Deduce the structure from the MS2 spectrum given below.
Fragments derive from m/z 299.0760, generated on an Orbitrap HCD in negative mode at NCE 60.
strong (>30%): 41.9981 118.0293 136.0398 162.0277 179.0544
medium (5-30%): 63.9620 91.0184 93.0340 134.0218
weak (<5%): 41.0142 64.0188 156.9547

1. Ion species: [M-H]-
2. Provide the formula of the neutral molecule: C12H11F3N4O2
3. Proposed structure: CC(NC(=O)c1ccccc1O)c1nc(C(F)(F)F)n[nH]1
